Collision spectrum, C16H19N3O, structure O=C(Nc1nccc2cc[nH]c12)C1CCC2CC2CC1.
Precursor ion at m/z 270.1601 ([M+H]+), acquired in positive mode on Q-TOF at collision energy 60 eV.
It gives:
low abundance (0-5%): 79.055 / 81.071
less abundant (5-30%): 90.035
abundant (30-100%): 117.046 / 134.072
CCS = 169.0
